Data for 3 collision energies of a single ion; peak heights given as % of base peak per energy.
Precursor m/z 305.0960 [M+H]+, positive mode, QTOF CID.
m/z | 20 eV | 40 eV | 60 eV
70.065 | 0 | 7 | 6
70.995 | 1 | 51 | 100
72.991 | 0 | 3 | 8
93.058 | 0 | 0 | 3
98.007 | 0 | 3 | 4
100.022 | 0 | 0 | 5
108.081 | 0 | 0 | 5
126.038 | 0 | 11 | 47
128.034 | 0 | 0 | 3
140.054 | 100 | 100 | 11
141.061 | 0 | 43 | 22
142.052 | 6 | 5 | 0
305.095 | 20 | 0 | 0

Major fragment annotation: 141.061 C7H11NS+, 140.054 C7H10NS+, 126.038 C6H8NS+
Composition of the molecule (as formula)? C15H16N2O3S
Propose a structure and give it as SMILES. CC(C)c1nc(COc2cccc3c2NC(=O)CO3)cs1
